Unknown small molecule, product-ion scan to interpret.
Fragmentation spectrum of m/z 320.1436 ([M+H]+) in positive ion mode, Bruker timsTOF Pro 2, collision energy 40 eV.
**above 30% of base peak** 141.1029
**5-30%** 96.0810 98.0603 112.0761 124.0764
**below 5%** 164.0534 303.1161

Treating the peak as [M+H]+ leaves a neutral of 320.1436 - 1.0073 = 319.1363 Da.
Mass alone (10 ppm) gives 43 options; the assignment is C16H21N3O2S, error +2.7 ppm, RDBE 8.
Peak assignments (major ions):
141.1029 C7H13N2O+, loss of C9H9NOS
124.0764 C7H10NO+, loss of C9H12N2OS
112.0761 C6H10NO+, loss of C10H12N2OS
98.0603 C5H8NO+, loss of C11H14N2OS
96.0810 C6H10N+, loss of C10H12N2O2S
The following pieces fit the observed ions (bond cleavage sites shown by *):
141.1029 *CN1CCC(C(N)=O)CC1
96.0810 *CN1CCC(*)CC1
These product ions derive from C(N)(=O)C1CCN(CC(=O)N2CCSc3ccccc32)CC1, molecular formula C16H21N3O2S.
